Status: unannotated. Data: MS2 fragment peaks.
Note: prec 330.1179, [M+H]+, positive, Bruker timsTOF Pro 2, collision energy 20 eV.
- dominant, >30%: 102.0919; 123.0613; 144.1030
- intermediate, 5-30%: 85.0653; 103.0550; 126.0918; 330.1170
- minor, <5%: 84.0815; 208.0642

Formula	C15H20FNO4S
Smiles	CC(c1cccc(F)c1)S(=O)(=O)CC(=O)NCC1CCCO1
